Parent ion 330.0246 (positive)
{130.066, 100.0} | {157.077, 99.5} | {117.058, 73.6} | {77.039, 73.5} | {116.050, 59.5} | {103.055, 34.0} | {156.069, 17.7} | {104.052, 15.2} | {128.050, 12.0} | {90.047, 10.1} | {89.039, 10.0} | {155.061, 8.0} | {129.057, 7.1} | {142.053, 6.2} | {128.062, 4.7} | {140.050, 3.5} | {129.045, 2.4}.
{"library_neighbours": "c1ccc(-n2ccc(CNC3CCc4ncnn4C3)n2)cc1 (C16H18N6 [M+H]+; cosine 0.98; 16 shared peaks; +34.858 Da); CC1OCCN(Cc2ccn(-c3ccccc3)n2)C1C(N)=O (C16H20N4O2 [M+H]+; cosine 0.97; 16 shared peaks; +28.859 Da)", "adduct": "[M+H]+", "formula": "C15H12BrN3O", "fragments": "157.077 C10H9N2+; 156.069 C10H8N2+; 155.061 C10H7N2+; 128.050 C9H6N+; 77.039 C6H5+", "smiles": "c1cccc(-n2ccc(Cn3cc(Br)ccc3=O)n2)c1", "instrument": "Bruker timsTOF Pro 2", "collision_energy": "60 eV", "ccs": "167.2"}
